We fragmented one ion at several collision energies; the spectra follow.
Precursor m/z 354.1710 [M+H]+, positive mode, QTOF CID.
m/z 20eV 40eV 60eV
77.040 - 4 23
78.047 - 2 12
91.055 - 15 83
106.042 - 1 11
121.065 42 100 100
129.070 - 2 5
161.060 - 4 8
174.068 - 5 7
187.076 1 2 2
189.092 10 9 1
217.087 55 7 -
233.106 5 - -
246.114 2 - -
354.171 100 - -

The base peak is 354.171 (C21H24NO4+) when the collision energy is low and 121.065 (C8H9O+) when it is high.
1. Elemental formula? C21H23NO4
2. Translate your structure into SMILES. c1cc(OC)cc2c1OCCC21CC1C(=O)NCc1cccc(OC)c1
